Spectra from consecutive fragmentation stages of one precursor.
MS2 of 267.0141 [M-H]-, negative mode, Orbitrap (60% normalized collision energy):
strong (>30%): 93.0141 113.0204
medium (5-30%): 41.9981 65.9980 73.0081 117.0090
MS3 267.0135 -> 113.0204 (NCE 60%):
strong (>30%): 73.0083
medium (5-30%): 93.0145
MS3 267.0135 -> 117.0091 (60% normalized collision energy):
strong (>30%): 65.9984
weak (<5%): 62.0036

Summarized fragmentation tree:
C12H6ClF2N2O- -(C6H3ClN2O)-> C6H3F2-
C12H6ClF2N2O- -(C6H5ClF2)-> C6HN2O-
What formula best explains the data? C12H7ClF2N2O. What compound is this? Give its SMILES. Fc1cc(C(=O)Nc2ccc(Cl)nc2)ccc1F.
